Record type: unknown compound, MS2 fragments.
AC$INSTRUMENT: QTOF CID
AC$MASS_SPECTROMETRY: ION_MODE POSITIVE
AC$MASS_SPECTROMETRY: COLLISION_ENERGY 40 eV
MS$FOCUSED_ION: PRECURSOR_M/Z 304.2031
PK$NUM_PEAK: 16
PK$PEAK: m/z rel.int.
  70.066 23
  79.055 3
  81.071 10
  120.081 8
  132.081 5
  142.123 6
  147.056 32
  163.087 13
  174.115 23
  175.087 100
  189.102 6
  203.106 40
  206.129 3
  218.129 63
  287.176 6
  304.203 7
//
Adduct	[M+H]+
Fragments	218.129 C12H16N3O+, 175.087 C10H11N2O+, 174.115 C11H14N2+, 163.087 C9H11N2O+, 147.056 C8H7N2O+, 120.081 C8H10N+, 81.071 C6H9+, 70.066 C4H8N+
Formula	C17H25N3O2
Rdbe	7
Smiles	NC(=O)c1ccc(N2CCN(CCC3CCCO3)CC2)cc1
